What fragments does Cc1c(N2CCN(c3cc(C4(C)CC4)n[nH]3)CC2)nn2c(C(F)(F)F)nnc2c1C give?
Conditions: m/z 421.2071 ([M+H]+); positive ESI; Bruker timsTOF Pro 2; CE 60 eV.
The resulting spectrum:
238.0914 <100>;
164.1189 <53>;
161.0952 <45>;
148.0880 <44>;
258.0972 <39>;
150.1032 <36>;
122.0741 <35>;
133.0711 <27>
